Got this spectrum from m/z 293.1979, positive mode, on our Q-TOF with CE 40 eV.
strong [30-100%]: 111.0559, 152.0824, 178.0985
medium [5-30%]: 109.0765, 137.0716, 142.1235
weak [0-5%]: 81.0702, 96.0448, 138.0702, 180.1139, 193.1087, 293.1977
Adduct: [M+H]+
Neutral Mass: 292.1899
Candidate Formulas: C8H24N10S (0.0 ppm), C15H24N4O2 (+2.4 ppm), C8H21FN10O (+7.7 ppm), C12H28N4O2S (-9.2 ppm); 10 CHNOPSFCl formulas within 10 ppm
Formula: C15H24N4O2
Smiles: COc1cc(N2CCN(CC3CCCCO3)CC2)ncn1
Name: 4-methoxy-6-{4-[(oxan-2-yl)methyl]piperazin-1-yl}pyrimidine
